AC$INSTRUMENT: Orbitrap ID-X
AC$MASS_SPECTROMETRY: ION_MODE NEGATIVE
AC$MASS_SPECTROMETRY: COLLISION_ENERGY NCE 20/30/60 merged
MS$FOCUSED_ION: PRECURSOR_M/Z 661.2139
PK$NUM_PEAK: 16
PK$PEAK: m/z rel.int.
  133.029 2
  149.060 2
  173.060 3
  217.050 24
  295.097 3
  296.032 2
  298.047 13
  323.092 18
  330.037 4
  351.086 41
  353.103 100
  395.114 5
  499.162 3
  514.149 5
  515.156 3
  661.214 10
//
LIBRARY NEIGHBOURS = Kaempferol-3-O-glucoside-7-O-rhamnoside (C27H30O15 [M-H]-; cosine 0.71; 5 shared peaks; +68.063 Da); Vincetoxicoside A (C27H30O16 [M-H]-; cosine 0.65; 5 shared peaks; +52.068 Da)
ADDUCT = [M-H]-
FORMULA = C32H38O15
FRAGMENTS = 395.114 C22H19O7-; 353.103 C20H17O6-; 351.086 C20H15O6-; 323.092 C19H15O5-
CLASS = Phenylpropanoids and polyketides / Flavonoids
NP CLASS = Shikimates and Phenylpropanoids; Flavonoids; Flavonols
SMILES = CC(C)=CCc1c(OC2OC(CO)C(O)C(O)C2O)cc(O)c2c(=O)c(OC3OC(C)C(O)C(O)C3O)c(-c3ccc(O)cc3)oc12
NAME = Epimedoside A
MAIN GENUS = Epimedium
